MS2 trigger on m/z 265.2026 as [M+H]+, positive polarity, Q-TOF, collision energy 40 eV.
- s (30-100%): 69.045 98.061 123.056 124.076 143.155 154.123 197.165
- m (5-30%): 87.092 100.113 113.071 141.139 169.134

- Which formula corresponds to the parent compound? C14H24N4O
- Which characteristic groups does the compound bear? amide, tertiary amine, piperazine, pyrazole
- Resolved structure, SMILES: CC(C)CN1CCN(C(=O)CCn2cccn2)CC1
